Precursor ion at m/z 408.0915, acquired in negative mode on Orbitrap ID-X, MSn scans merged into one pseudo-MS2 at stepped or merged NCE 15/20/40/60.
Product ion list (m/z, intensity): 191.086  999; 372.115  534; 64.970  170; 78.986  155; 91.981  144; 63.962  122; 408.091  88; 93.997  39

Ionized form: [M+Cl]-
What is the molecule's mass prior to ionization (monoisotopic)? 373.1227
Proposed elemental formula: C16H24ClN3O3S
How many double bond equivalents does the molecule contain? 6
What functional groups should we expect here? sulfonamide; urea; benzene ring; piperidine; aryl chloride
Structure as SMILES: CS(=O)(=O)NCC1CCCCN1C(=O)NCCc1ccc(Cl)cc1
